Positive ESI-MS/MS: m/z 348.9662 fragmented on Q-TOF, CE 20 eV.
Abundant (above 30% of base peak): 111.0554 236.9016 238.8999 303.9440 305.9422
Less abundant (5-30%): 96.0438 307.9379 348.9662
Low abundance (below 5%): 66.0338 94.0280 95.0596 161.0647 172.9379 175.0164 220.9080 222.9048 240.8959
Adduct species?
[M+H]+
Suggest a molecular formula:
C11H10BrFN2O3S
SMILES:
O=C(N)C(CC#C)NS(=O)(=O)c1ccc(F)cc1Br
